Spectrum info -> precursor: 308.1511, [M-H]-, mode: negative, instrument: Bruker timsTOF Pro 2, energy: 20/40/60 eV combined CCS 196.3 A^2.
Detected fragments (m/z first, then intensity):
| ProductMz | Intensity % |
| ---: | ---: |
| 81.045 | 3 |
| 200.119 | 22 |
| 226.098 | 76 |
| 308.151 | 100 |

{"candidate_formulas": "C13H24FNO6 (-1.3 ppm), C17H19N5O (-1.9 ppm), C16H23NO5 (+2.4 ppm), C10H24N5O4P (+5.8 ppm), C16H24ClN3O (-7.8 ppm); 19 CHNOPSFCl formulas within 10 ppm", "formula": "C17H19N5O", "fragments": "226.098 C13H12N3O-; 200.119 C12H14N3-", "groups": "amide; benzene ring; pyrazole", "smiles": "c1(-c2cc(NC(=O)c3cnn(C)c3)[nH]n2)cc(C)c(C)cc1C"}
